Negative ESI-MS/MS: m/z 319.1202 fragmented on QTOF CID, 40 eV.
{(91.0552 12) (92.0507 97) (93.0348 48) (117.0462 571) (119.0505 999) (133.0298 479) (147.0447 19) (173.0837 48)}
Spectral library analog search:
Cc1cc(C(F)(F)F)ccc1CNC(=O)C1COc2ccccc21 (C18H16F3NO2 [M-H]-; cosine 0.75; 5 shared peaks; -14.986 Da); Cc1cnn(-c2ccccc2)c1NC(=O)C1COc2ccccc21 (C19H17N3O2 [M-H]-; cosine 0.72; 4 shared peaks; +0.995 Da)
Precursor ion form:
[M-H]-
Composition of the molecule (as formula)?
C18H16N4O2
Precursor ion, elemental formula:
C18H15N4O2-
Give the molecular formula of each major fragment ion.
173.0837 C9H9N4-, 133.0298 C8H5O2-, 119.0505 C8H7O-, 93.0348 C6H5O-
Structure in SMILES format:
O=C(NCc1nncn1-c1ccccc1)C1COc2ccccc21
